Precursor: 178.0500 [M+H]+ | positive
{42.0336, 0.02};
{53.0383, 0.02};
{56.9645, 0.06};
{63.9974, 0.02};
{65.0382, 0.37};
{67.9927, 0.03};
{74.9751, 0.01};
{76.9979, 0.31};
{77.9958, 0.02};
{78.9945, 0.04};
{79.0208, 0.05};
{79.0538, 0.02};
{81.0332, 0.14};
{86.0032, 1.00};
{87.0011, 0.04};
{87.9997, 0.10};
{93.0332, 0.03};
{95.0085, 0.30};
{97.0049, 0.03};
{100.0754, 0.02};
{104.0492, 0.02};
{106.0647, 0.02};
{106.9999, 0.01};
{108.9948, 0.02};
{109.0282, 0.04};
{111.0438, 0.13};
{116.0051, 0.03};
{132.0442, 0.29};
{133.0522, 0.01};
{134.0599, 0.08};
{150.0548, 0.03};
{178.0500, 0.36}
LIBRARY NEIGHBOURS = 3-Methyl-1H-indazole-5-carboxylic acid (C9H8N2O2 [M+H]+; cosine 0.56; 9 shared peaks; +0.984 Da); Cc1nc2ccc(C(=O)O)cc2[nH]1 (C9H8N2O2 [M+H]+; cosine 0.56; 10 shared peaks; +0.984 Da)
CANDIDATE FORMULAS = C9H7NO3 (+0.7 ppm), C7H9F2NS (+2.0 ppm)
FORMULA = C9H7NO3
SMILES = Cc1nc2ccc(C(=O)O)cc2o1
INSTRUMENT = Orbitrap ID-X
COLLISION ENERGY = 45% (normalized)
